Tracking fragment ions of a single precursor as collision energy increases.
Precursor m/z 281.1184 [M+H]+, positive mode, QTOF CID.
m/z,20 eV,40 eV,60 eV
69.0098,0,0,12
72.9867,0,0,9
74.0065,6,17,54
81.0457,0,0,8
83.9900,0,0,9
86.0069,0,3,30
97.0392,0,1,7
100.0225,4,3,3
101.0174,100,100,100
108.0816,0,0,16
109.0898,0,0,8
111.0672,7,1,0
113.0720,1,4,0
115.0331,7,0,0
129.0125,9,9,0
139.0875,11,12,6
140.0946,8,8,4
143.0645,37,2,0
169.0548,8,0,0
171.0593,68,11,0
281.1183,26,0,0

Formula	C11H16N6OS
Smiles	C=CCn1nnnc1SC(C)c1nc(C(C)C)no1
